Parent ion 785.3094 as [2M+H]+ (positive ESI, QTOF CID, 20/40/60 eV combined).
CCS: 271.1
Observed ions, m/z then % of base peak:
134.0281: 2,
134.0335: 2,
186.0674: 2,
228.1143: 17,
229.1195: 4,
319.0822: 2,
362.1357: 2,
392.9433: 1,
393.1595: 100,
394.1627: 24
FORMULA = C18H24N4O4S
SMILES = COC1CS(=O)(=O)CC1NC(=O)Nc1cnn(-c2ccccc2)c1C(C)C
